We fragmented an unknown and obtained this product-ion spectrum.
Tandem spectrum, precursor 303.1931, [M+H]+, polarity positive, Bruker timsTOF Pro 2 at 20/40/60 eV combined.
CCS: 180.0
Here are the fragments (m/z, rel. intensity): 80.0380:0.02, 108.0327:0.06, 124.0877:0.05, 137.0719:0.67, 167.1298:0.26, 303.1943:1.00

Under [M+H]+, neutral M equals 303.1931 - 1.0073 = 302.1858 Da.
10 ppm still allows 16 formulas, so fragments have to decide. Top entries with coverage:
C15H22N6O +1.0 ppm, 100%
C12H23FN6O2 -2.7 ppm, 100%
C13H27N4O2P -4.4 ppm, 100%
Equal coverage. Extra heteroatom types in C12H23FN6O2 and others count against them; C15H22N6O stands (+1.0 ppm, RDBE 8).
Diagnostic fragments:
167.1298 C8H15N4+, loss of C7H8N2O
137.0719 C7H9N2O+, loss of C8H14N4
124.0877 C6H10N3+, loss of C9H13N3O
Cleavage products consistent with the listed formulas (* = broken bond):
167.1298 *N1CCn2c(nnc2C(C)C)C1
137.0719 *C(=O)c1cc(CCC)n[nH]1
In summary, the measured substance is C1c2nnc(C(C)C)n2CCN1C(=O)c1cc(CCC)n[nH]1, of composition C15H22N6O.
